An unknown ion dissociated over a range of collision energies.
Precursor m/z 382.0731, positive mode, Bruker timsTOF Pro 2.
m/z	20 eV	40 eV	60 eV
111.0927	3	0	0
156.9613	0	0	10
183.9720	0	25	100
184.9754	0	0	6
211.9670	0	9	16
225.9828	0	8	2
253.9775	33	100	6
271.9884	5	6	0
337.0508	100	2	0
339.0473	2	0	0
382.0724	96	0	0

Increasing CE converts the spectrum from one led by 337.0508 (C16H15Cl2N2O2+) to one led by 183.9720 (C8H4Cl2N+).
{"adduct": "[M+H]+", "fragments": "337.0508 C16H15Cl2N2O2+; 253.9775 C11H6Cl2NO2+; 211.9670 C9H4Cl2NO+; 183.9720 C8H4Cl2N+", "formula": "C17H17Cl2N3O3", "smiles": "C1CC(C)(C(N)=O)CN1C(=O)c1nc(-c2ccc(Cl)c(Cl)c2)oc1C", "name": "1-[2-(3,4-dichlorophenyl)-5-methyl-1,3-oxazole-4-carbonyl]-3-methylpyrrolidine-3-carboxamide"}
